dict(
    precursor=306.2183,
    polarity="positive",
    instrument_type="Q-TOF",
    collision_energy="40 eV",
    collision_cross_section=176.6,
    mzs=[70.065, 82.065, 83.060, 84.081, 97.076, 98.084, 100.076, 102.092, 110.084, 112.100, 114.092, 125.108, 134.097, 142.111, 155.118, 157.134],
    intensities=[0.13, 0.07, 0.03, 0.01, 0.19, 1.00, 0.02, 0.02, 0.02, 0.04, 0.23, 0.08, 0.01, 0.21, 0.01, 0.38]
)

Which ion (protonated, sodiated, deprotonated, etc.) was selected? [M+H]+. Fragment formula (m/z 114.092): C6H12NO+. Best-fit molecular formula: C17H27N3O2. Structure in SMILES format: N1(CCOC)CCN(CC(=O)Nc2cccc(C)c2C)CC1.
